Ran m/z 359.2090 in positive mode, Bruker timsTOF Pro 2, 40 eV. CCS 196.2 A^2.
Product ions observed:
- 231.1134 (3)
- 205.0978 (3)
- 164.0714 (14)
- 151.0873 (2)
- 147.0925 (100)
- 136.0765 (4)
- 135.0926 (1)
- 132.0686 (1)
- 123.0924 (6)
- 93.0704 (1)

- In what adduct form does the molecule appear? [M+H]+
- What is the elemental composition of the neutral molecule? C19H26N4O3
- Label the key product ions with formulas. 205.0978 C11H13N2O2+, 164.0714 C9H10NO2+, 147.0925 C9H11N2+, 136.0765 C8H10NO+, 123.0924 C7H11N2+
- SMILES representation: COC1CC(c2nc(C)c(C)[nH]2)N(C(=O)c2cc(O)nc(C(C)C)c2)C1
- Name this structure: 4-[(2S,4R)-2-(4,5-dimethyl-1H-imidazol-2-yl)-4-methoxypyrrolidine-1-carbonyl]-6-(propan-2-yl)pyridin-2-ol
